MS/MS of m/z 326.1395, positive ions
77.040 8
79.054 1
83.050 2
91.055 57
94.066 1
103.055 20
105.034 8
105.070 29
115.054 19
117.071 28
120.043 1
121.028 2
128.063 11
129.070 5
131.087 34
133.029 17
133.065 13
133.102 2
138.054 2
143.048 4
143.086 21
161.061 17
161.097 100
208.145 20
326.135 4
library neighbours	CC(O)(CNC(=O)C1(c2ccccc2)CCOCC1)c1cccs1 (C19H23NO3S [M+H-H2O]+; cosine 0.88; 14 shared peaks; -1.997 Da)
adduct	[M+H]+
neutral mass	325.1314
formula	C19H19NO4
precursor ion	C19H20NO4+
fragments	161.097 C11H13O+; 143.086 C11H11+; 131.087 C10H11+; 117.071 C9H9+; 115.054 C9H7+; 105.070 C8H9+; 103.055 C8H7+; 91.055 C7H7+
smiles	O=C(O)c1cccc(NC(=O)C2(c3ccccc3)CCOCC2)c1
instrument	Bruker timsTOF Pro 2
collision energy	stepped 20/40/60 eV
ccs	176.3
